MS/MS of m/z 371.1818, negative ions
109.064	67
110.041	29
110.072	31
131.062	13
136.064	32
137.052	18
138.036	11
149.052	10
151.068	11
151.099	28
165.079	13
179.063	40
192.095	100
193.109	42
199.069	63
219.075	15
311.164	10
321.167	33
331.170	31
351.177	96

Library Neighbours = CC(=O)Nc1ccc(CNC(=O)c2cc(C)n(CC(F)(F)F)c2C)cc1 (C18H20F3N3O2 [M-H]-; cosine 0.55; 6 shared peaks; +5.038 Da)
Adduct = [M-H]-
Formula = C16H23F3N6O
Precursor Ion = C16H22F3N6O-
Neutral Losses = FH (hydrogen fluoride) to 351.177
Smiles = CCc1nc(CN2CCOCC2c2c(C)nn(CC(F)(F)F)c2C)n[nH]1
Instrument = Bruker timsTOF Pro 2
Collision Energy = 40 eV
Ccs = 186.1
